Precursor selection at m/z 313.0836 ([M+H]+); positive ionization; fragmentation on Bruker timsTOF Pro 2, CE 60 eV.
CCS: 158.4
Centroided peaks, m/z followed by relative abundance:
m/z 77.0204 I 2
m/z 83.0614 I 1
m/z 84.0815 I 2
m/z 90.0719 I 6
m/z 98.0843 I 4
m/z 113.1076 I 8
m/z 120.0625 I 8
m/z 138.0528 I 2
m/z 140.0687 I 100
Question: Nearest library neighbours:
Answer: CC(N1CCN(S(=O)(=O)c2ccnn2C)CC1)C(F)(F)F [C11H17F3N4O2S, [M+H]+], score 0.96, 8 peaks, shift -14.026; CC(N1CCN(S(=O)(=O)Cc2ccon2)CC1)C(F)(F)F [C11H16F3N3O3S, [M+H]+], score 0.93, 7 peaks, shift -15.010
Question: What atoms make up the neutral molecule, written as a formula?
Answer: C11H15F3N2O3S
Question: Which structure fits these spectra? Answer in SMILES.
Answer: CC(N1CCN(S(=O)(=O)c2ccco2)CC1)C(F)(F)F
Question: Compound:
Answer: 1-(furan-2-sulfonyl)-4-(1,1,1-trifluoropropan-2-yl)piperazine
